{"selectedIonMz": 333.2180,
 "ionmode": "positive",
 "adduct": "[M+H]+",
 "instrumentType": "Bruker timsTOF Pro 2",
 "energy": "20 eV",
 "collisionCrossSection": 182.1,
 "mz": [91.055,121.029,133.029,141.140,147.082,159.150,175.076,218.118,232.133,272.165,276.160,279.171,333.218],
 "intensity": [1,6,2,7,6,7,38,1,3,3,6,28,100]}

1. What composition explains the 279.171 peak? C15H23N2O3+
2. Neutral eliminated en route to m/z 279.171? C4H6
3. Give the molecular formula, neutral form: C19H28N2O3
4. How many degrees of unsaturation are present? 7
5. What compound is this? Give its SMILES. c1(OC2CCC2)ccccc1C(=O)N1CC(C)N(CCO)C(C)C1
6. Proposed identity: 2-[(2R,6S)-4-(2-cyclobutoxybenzoyl)-2,6-dimethylpiperazin-1-yl]ethan-1-ol
